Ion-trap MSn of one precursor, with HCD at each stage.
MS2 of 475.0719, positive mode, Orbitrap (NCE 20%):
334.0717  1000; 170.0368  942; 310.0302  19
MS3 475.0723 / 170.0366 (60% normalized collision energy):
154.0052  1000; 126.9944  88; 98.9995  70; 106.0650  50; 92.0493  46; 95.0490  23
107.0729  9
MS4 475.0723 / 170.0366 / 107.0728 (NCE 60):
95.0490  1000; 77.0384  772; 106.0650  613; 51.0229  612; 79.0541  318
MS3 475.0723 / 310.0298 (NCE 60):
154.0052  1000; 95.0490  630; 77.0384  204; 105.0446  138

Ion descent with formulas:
C22H20ClN2O6S+, minus C14H11NO5S gives C8H9ClNO+, minus CClO gives C7H9N+
C22H20ClN2O6S+, minus C8H7NO3 gives C14H13ClNO3S+
Q: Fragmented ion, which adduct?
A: [M+H]+
Q: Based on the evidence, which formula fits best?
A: C22H19ClN2O6S
Q: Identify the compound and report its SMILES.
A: COc1ccc(Cl)cc1N(CC(=O)Nc1ccc2c(c1)OCO2)S(=O)(=O)c1ccccc1
